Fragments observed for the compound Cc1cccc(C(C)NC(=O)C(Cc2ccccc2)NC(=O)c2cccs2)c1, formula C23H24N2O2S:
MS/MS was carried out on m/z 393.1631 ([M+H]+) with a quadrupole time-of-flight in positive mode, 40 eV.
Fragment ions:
strong, 30-100%:
119.086 [C9H11+], 110.990 [C5H3OS+]
medium, 5-30%:
230.064 [C13H12NOS+], 117.070 [C9H9+], 91.054 [C7H7+]
CCS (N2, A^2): 197.9
